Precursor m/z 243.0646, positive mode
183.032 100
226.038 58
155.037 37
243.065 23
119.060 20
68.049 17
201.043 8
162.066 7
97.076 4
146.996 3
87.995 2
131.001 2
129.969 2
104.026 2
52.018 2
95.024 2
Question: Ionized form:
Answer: [M+H]+
Question: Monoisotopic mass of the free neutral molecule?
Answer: 242.0571
Question: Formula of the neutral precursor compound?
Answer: C9H11ClN4O2
Question: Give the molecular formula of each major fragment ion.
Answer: 226.038 C9H9ClN3O2+; 183.032 C8H8ClN2O+; 68.049 C4H6N+
Question: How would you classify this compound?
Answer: Pyrimidines and pyrimidine derivatives
Question: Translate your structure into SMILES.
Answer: N=C1CCCN1Cc1nc(O)nc(O)c1Cl
Question: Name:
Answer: Tipiracil
Question: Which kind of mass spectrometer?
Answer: Orbitrap ID-X
Question: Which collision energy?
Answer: merged NCE 20/30/60
